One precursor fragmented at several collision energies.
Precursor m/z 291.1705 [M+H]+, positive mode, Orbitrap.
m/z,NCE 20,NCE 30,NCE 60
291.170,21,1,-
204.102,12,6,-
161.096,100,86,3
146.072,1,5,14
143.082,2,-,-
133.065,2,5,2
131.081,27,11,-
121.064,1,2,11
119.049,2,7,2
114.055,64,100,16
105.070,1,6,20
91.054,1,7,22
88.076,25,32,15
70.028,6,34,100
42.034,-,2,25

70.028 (C3H4NO+) becomes the base peak at high energy, while 161.096 (C11H13O+) holds that role at low energy.
Q: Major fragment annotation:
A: 204.102 C12H14NO2+; 161.096 C11H13O+; 146.072 C10H10O+; 131.081 C5H11N2O2+; 121.064 C8H9O+; 114.055 C5H8NO2+; 105.070 C8H9+; 91.054 C7H7+
Q: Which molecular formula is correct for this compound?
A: C16H22N2O3
Q: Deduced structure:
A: COc1ccccc1C1(CNC(=O)N2CCOCC2)CC1
